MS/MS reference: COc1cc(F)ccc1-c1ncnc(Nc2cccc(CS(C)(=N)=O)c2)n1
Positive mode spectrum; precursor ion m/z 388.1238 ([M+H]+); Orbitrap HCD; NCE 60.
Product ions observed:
- strong (over 30%): 152.051	145.076	133.076	132.068
- medium (5 to 30%): 309.116	279.105 [C16H12FN4+]	177.046	168.046	160.087 [C9H10N3+]	159.079 [C9H9N3+]	150.059	150.035	146.071	137.040	131.060	125.040 [C7H6FO+]	122.040	107.073	91.054 [C7H7+]	90.046
